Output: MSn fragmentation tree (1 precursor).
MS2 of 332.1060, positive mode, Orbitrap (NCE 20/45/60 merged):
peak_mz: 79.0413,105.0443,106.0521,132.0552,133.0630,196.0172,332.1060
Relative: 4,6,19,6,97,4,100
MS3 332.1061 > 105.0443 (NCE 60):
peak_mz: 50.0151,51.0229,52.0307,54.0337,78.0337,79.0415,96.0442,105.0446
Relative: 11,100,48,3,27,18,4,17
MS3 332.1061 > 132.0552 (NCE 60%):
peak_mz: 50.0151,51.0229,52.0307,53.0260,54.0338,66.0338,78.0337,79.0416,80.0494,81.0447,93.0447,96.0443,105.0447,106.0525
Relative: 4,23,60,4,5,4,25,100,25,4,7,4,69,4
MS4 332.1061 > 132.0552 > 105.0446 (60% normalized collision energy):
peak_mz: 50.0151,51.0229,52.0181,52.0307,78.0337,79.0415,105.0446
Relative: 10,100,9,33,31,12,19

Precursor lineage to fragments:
C16H18N3O3S+ -(C9H12O3S)-> C7H6N3+ -(CHN)-> C6H5N2+
Adduct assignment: [M+H]+. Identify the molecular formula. C16H17N3O3S. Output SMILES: CCOc1ccc(S(=O)(=O)Nc2ccn3nccc3c2)cc1C.
